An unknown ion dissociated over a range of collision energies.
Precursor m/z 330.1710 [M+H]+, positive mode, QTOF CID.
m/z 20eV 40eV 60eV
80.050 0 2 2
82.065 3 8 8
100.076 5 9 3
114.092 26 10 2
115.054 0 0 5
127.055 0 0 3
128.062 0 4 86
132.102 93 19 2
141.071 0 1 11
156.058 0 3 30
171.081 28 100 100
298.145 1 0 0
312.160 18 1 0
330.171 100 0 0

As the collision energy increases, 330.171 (C19H24NO4+) gives way to 171.081 (C12H11O+) as the dominant ion.
Assigned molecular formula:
C19H23NO4
Any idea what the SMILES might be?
COc1ccc2cccc(CC(=O)N3CC(OC)CC3CO)c2c1
